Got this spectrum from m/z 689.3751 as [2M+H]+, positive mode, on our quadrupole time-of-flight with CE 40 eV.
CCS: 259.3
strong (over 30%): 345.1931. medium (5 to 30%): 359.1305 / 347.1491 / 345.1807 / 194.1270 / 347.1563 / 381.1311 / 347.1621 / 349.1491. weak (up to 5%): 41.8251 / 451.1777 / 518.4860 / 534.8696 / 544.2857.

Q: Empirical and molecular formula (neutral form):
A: C18H24N4O3
Q: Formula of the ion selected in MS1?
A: C36H49N8O6+
Q: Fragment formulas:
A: 345.1931 C18H25N4O3+, 194.1270 C10H16N3O+
Q: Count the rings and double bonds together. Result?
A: 9
Q: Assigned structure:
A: COc1cccc(C(=O)NC2CCCCC2Cc2n[nH]c(=O)n2C)c1
